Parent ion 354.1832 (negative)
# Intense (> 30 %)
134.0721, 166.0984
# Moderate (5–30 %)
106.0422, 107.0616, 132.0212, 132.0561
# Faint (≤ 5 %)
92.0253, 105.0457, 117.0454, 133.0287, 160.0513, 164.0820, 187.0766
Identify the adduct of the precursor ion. [M-H]-. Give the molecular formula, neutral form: C20H25N3O3. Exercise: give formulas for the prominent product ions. 166.0984 C8H12N3O-; 160.0513 C8H6N3O-; 134.0721 C7H8N3-; 132.0561 C7H6N3-; 117.0454 C7H5N2-; 107.0616 C6H7N2-; 106.0422 C5H4N3-. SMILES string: C(C(=O)N1CC(OC)CC1c1ncc[nH]1)c1cccc(OCC=CC)c1. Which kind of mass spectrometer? Bruker timsTOF Pro 2. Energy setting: 40 eV. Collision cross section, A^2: 186.4.
